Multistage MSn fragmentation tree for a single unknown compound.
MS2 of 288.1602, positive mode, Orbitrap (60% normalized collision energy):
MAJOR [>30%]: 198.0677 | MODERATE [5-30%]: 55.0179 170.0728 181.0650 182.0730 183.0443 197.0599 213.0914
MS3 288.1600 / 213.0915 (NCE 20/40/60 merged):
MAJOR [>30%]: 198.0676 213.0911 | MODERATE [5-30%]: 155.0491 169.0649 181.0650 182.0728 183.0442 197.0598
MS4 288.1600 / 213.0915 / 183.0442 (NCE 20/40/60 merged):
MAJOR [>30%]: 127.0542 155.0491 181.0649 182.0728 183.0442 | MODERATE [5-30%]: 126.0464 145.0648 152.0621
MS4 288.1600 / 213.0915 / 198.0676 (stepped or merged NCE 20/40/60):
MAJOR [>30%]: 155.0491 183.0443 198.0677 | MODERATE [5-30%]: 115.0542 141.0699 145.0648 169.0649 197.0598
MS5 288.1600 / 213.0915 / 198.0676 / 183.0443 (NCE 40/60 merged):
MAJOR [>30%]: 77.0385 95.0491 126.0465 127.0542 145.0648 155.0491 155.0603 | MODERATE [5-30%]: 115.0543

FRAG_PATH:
C17H22NO3+, minus C3H9NO gives C14H13O2+, minus C2H6 gives C12H7O2+
C17H22NO3+, minus C3H9NO gives C14H13O2+, minus CH3 gives C13H10O2+, minus CH3 gives C12H7O2+
{"adduct": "[M+H]+", "formula": "C17H21NO3", "np_class": "Alkaloids; Tyrosine alkaloids", "smiles": "COc1ccc2c3c1OC1CC(O)C=CC31CCN(C)C2", "name": "galanthamine", "reported_from": "Narcissus confusus, Lycoris sanguinea, Lycoris radiata, Leucojum aestivum and others"}
